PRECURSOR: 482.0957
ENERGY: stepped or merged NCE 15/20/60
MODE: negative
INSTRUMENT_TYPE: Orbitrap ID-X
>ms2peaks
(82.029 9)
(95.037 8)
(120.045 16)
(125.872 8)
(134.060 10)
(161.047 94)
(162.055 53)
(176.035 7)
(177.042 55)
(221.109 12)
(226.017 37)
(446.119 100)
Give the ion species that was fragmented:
[M+Cl]-
Which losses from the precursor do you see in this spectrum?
ClH (hydrogen chloride) to 446.119
Predicted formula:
C21H22FN3O5S
Translate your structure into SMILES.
Cc1ccc(NC(=O)C2CCCN2S(=O)(=O)c2cc3c(cc2C)NC(=O)CO3)cc1F
